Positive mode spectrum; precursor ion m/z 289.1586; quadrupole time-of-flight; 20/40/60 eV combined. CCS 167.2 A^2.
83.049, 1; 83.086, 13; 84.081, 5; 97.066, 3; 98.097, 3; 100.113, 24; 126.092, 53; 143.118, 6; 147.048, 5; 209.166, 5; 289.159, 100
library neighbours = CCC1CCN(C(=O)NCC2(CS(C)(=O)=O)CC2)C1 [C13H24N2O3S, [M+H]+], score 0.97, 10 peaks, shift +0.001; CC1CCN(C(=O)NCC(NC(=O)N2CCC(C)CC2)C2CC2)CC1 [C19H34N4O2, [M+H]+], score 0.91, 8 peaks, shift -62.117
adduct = [M+H]+
candidate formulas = C13H24N2O3S (+1.9 ppm), C8H19F3N6O2 (-2.9 ppm), C16H20F4 (+4.2 ppm), C9H23F2N4O2P (-4.7 ppm), C10H23ClF2N4O (-5.3 ppm); 18 CHNOPSFCl formulas within 10 ppm
formula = C13H24N2O3S
rdbe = 3
smiles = CC1(C)CCN(C(=O)NCC2(CS(C)(=O)=O)CC2)C1
